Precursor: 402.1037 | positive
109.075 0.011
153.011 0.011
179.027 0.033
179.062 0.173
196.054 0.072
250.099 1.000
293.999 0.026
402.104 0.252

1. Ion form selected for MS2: [M+H]+
2. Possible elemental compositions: C20H20ClN3O2S (-0.1 ppm), C13H11F4N9O2 (-1.9 ppm), C10H21ClN7O6P (-3.8 ppm), C12H19Cl2F2N7O2 (+4.7 ppm); 96 CHNOPSFCl formulas within 5 ppm
3. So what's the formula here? C20H20ClN3O2S
4. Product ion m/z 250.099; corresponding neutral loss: C6H4N2OS
5. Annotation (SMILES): O=C(NCCn1cnc2ccsc2c1=O)C1(c2ccc(Cl)cc2)CCCC1
6. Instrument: Orbitrap ID-X
7. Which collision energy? NCE 20
